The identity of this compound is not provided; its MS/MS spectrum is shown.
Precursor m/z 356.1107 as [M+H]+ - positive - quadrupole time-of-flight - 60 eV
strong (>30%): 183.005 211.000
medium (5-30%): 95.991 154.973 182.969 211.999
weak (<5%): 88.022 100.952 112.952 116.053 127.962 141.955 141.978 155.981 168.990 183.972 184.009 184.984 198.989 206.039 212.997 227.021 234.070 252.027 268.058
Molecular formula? C15H21N3O3S2
Propose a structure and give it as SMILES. C(=O)(OC)C(C)(C)NC(=O)c1cc2sc(N(CC)CC)nc2s1
